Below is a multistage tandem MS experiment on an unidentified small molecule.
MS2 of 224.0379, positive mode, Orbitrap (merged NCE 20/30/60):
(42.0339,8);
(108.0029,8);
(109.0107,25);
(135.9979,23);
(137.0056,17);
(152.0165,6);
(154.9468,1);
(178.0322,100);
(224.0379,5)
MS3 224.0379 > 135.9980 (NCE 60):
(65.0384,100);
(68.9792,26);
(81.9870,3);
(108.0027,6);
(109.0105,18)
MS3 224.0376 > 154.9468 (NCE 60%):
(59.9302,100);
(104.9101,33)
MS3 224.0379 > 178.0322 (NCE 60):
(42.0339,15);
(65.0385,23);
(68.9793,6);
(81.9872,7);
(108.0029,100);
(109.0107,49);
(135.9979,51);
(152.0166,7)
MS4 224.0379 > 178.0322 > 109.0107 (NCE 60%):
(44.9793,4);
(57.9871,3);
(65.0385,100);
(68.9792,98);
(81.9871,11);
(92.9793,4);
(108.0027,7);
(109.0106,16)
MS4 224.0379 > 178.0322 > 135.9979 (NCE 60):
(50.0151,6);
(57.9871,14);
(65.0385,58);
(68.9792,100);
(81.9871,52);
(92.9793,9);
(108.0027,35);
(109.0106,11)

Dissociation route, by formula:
C10H10NO3S+ -(CH2O2)-> C9H8NOS+ -(C2H4N)-> C7H4OS+
1. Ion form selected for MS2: [M+H]+
2. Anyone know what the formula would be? C10H9NO3S
3. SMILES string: CC(C(=O)O)n1sc2ccccc2c1=O
